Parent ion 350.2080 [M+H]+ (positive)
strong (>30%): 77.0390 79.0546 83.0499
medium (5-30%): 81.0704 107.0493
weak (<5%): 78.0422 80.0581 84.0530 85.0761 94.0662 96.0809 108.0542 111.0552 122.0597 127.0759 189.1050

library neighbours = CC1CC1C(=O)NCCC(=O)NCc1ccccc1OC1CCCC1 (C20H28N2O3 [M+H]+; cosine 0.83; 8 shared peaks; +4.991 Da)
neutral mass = 349.2002
formula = C18H27N3O4
groups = amide, alcohol
smiles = c1(C2CC2)noc(C2CC(O)C(CNC(=O)CC3CCOCC3)C2)n1
instrument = Bruker timsTOF Pro 2
collision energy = 60 eV
ccs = 183.9
